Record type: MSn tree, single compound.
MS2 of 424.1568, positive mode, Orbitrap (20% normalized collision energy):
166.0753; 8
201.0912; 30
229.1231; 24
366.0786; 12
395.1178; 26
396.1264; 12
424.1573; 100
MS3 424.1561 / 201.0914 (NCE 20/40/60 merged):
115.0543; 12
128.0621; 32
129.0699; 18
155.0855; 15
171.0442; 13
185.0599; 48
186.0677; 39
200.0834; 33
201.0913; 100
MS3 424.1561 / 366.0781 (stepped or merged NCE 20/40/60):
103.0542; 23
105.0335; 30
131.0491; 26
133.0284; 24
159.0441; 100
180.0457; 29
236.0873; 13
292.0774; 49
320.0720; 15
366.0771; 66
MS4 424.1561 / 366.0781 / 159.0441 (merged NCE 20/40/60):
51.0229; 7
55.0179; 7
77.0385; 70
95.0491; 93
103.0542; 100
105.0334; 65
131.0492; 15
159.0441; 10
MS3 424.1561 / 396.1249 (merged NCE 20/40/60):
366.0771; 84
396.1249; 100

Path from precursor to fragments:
C24H23FNO5+, minus C11H10FNO3 gives C13H13O2+
C24H23FNO5+, minus C4H10 gives C20H13FNO5+
C24H23FNO5+, minus C2H4 gives C22H19FNO5+
1. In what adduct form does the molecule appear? [M+H]+
2. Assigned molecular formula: C24H22FNO5
3. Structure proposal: CCOc1c2c(c(OCC)c3ccccc13)C(=O)N(c1ccc(CC(=O)O)c(F)c1)C2
